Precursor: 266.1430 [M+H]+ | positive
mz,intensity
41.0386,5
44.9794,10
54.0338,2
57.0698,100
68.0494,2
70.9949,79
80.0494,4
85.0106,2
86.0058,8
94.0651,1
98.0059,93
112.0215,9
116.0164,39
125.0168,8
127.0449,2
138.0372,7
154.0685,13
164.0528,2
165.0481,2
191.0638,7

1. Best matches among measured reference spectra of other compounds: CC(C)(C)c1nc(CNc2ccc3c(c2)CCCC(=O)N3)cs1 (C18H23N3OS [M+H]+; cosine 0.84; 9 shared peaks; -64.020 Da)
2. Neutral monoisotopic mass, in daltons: 265.1361
3. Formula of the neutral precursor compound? C12H19N5S
4. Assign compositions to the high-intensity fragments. 154.0685 C8H12NS+, 138.0372 C7H8NS+, 98.0059 C4H4NS+, 86.0058 C3H4NS+, 57.0698 C4H9+, 41.0386 C3H5+
5. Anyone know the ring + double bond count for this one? 6
6. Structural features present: primary amine, thiazole
7. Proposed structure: CC(N)c1cn(Cc2csc(C(C)(C)C)n2)nn1
8. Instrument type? Orbitrap ID-X
9. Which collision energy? NCE 60%
